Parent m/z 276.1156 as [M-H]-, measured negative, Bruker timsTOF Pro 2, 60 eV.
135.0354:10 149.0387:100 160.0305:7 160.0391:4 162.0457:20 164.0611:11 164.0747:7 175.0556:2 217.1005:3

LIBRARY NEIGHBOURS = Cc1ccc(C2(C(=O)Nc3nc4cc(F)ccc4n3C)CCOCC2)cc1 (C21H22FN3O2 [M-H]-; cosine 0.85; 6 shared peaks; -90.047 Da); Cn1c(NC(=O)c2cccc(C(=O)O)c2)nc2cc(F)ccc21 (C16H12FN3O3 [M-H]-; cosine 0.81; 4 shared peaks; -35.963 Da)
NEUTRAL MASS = 277.1227
CANDIDATE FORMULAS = C14H16FN3O2 (+0.8 ppm), C7H16FN9S (-1.7 ppm), C11H20ClF4N (+3.0 ppm), C9H17ClFN7 (+3.9 ppm), C17H15N3O (+4.9 ppm); 18 CHNOPSFCl formulas within 10 ppm
FORMULA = C14H16FN3O2
FRAGMENTS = 164.0611 C8H7FN3-, 162.0457 C8H5FN3-, 160.0305 C8H3FN3-, 135.0354 C7H4FN2-
RDBE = 8
SMILES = Cn1c(N2CCCC(C(=O)O)C2)nc2c(F)cccc21
NAME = 1-(4-fluoro-1-methyl-1H-1,3-benzodiazol-2-yl)piperidine-3-carboxylic acid
